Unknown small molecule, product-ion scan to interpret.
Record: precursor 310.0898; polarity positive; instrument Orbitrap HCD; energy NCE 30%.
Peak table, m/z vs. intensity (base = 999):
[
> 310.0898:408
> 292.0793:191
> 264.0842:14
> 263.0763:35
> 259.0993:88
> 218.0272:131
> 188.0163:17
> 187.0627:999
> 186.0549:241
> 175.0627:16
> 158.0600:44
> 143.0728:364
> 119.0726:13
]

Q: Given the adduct [M+H]+, what is the neutral mass? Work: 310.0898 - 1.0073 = 309.0825 Da.
Exam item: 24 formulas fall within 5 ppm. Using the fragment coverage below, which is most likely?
C9H17FN5O2PS +0.2 ppm, 100%
C10H17ClFN5OS -0.4 ppm, 94%
C18H15NO2S +0.6 ppm, 100%
C8H13F2N7O2S +1.9 ppm, 100%
C15H16FNO3S -3.1 ppm, 85%
Candidate C18H15NO2S preferred (+0.6 ppm, RDBE 12); candidates such as C8H13F2N7O2S achieve the same coverage only with more heteroatom kinds.
Observed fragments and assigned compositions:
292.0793 C18H14NOS+, loss of water (H2O)
263.0763 C17H13NS+, loss of CH3O2
218.0272 C11H8NO2S+, loss of C7H8
187.0627 C11H9NO2+, loss of C7H7S
186.0549 C11H8NO2+, loss of C7H8S
158.0600 C10H8NO+, loss of C8H8OS
143.0728 C10H9N+, loss of C8H7O2S
Proposed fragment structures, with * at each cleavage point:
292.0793 *C(=O)c1cc2ccccc2nc1CSc1ccc(C)cc1
263.0763 *c1cc2ccccc2nc1CSc1ccc(C)cc1
218.0272 *SCc1nc2ccccc2cc1C(=O)O
187.0627 *Cc1nc2ccccc2cc1C(=O)O
Taken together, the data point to c1ccc2nc(CSc3ccc(C)cc3)c(C(=O)O)cc2c1 (C18H15NO2S).
